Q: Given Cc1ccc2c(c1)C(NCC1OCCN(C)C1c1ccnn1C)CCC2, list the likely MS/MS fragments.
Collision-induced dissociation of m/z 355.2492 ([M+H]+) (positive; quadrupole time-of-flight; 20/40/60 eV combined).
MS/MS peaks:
| m/z (Th) | rel_int | annotation |
| ---: | ---: | ---: |
| 91.054 | 2 | C7H7+ |
| 100.076 | 5 | C5H10NO+ |
| 105.070 | 17 | C8H9+ |
| 115.055 | 2 | C9H7+ |
| 117.070 | 5 | C9H9+ |
| 125.071 | 17 | C6H9N2O+ |
| 129.070 | 4 | C10H9+ |
| 130.078 | 13 | C10H10+ |
| 143.086 | 3 | C11H11+ |
| 145.102 | 100 | C11H13+ |
| 182.130 | 14 | C9H16N3O+ |
| 211.156 | 27 | C10H19N4O+ |
CCS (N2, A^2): 186.7
